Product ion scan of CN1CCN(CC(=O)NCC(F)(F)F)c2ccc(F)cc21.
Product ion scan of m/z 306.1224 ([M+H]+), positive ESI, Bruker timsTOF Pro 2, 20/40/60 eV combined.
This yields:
166.091 100 = C6H12F2N2O+, 151.067 45 = C5H9F2N2O+, 179.099 44, 306.123 21 = C13H16F4N3O+, 165.083 17 = C6H11F2N2O+, 110.041 9 = C3H6F2NO+, 164.075 6 = C9H9FN2+, 305.115 6 = C13H15F4N3O+, 163.067 6 = C6H9F2N2O+, 138.071 5 = C8H9FN+, 136.053 4, 137.053 4 = C4H7F2N2O+
